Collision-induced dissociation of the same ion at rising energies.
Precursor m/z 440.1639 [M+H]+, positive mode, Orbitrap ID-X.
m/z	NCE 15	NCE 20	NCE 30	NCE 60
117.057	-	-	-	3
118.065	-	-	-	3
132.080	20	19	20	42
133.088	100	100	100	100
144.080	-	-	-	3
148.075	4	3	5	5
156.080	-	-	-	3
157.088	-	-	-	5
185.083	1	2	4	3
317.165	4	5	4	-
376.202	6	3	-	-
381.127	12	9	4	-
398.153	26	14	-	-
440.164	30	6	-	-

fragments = 398.153 C21H24N3O3S+; 381.127 C21H21N2O3S+; 133.088 C9H11N+; 132.080 C9H10N+
formula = C23H25N3O4S
smiles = N(C(C)=O)c1onc(CC)c1-c1ccc(C)c(S(=O)(=O)N2CCCc3ccccc32)c1
name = N-{3-ETHYL-4-[4-METHYL-3-(1,2,3,4-TETRAHYDROQUINOLINE-1-SULFONYL)PHENYL]-1,2-OXAZOL-5-YL}ACETAMIDE
